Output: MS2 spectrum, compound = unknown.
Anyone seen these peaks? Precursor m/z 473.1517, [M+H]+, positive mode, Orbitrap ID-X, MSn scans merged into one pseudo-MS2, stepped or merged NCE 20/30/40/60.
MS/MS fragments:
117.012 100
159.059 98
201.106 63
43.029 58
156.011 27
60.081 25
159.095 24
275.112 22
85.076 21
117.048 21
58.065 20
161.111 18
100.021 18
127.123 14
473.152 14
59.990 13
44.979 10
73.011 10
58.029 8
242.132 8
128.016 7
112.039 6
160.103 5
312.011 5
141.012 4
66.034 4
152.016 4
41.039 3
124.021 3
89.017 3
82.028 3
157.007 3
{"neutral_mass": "472.1450", "precursor_ion": "C19H29N4O6S2+", "fragments": "201.106 C9H17N2OS+, 159.095 C7H15N2S+, 159.059 C6H11N2OS+, 156.011 C6H6NO2S+, 117.048 C4H9N2S+, 117.012 C3H5N2OS+, 85.076 C4H9N2+, 60.081 C3H10N+", "formula": "C19H28N4O6S2", "rdbe": "8", "class": "Beta lactams", "groups": "carboxylic acid, ester, amide, lactam, thioether", "smiles": "CC(=O)OCC1=C(C(=O)O)N2C(=O)C(NC(=O)CSC(=NC(C)C)NC(C)C)C2SC1", "name": "Cefathiamidine"}
